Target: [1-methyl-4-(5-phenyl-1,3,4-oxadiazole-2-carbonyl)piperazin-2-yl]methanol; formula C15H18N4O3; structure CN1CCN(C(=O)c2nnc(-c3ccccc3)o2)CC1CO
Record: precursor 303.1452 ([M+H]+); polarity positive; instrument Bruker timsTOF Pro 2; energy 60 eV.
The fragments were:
Peak: 69.994, Intensity: 0.83
Peak: 77.040, Intensity: 1.00 = C6H5+
Peak: 82.066, Intensity: 0.36 = C5H8N+
Peak: 89.040, Intensity: 0.35
Peak: 97.077, Intensity: 0.55 = C5H9N2+
Peak: 103.055, Intensity: 0.39
Peak: 105.034, Intensity: 0.93
Peak: 113.072, Intensity: 0.46 = C5H9N2O+
